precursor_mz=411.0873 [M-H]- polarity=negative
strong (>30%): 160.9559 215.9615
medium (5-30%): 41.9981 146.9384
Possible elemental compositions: C23H18F2O3S (+0.3 ppm), C15H26Cl2F3O3P (-0.7 ppm), C14H27ClF2O5S2 (-2.6 ppm), C19H22Cl2N2O4 (-2.6 ppm), C13H25ClF3N2O3PS (-4.5 ppm); 123 CHNOPSFCl formulas within 5 ppm. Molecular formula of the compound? C19H22Cl2N2O4. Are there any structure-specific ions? 41.9981 = cyanate. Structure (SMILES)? CCOc1c(Cl)cc(C(=O)NCC(c2ccco2)N2CCOCC2)cc1Cl. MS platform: Orbitrap ID-X. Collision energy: NCE 45.
